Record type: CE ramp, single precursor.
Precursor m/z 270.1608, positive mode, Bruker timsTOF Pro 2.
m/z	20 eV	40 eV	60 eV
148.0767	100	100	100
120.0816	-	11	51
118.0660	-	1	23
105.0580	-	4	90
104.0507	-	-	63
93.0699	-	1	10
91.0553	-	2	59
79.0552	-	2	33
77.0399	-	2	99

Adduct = [M+H]+
Fragments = 148.0767 C9H10NO+; 120.0816 C8H10N+; 118.0660 C8H8N+; 105.0580 C7H7N+; 104.0507 C7H6N+; 91.0553 C7H7+; 79.0552 C6H7+; 77.0399 C6H5+
Formula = C16H19N3O
Smiles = CN(Cc1ccccn1)C(=O)c1ccc(N(C)C)cc1
